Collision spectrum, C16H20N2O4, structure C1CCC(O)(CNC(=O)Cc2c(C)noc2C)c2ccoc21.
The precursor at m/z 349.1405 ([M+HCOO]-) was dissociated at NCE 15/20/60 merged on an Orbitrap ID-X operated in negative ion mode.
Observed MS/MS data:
41.998 9
44.998 68
69.034 5
97.029 3
112.040 2
262.108 3
303.135 100
349.140 3
